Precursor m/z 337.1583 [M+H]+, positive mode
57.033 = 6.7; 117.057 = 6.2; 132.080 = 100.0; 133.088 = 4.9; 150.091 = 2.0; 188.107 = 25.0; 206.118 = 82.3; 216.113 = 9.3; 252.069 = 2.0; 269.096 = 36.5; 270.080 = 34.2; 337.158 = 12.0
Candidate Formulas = C17H24N2O3S (+0.8 ppm), C20H20F4 (+2.7 ppm), C10H18F6N6 (+3.9 ppm), C14H22F2N2O5 (+4.0 ppm), C12H24F4N2O2S (+4.6 ppm); 25 CHNOPSFCl formulas within 5 ppm
Formula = C17H24N2O3S
Precursor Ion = C17H25N2O3S+
Fragments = 269.096 C12H17N2O3S+, 188.107 C12H14NO+, 133.088 C9H11N+, 132.080 C9H10N+, 57.033 C3H5O+
Smiles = CCC(=O)N1CCc2cc(C)c(S(=O)(=O)NC3CCCC3)cc21
Name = N-CYCLOPENTYL-5-METHYL-1-PROPANOYL-2,3-DIHYDRO-1H-INDOLE-6-SULFONAMIDE
Instrument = Orbitrap ID-X
Collision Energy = merged NCE 20/30/60
